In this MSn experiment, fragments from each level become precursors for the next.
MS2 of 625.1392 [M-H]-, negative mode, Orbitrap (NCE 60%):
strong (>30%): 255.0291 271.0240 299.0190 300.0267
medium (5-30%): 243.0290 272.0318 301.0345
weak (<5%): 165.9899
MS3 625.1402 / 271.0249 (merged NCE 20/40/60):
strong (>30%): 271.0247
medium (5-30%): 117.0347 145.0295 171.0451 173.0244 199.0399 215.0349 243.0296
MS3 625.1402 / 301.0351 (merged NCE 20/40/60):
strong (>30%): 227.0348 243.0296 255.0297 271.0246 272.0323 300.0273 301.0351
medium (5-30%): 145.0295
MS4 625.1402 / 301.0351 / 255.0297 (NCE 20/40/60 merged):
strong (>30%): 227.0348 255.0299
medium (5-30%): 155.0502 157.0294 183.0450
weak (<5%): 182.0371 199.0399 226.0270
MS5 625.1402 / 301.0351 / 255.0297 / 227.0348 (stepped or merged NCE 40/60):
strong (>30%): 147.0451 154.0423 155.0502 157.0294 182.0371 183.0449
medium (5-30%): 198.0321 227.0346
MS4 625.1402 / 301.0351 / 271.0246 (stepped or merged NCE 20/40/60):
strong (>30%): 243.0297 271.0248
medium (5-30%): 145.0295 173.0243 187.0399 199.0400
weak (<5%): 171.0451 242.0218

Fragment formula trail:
C27H29O17-, minus C13H22O11 gives C14H7O6-
C27H29O17-, minus C12H20O10 gives C15H9O7-, minus CH2O2 gives C14H7O5-, minus CO gives C13H7O4-
C27H29O17-, minus C12H20O10 gives C15H9O7-, minus CH2O gives C14H7O6-
Q: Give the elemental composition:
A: C27H30O17
Q: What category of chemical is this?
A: Phenylpropanoids and polyketides / Flavonoids
Q: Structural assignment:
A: O=c1c(OC2OC(CO)C(O)C(O)C2O)c(-c2ccc(O)cc2)oc2c(OC3OC(CO)C(O)C(O)C3O)c(O)cc(O)c12
Q: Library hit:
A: Linocinamarin
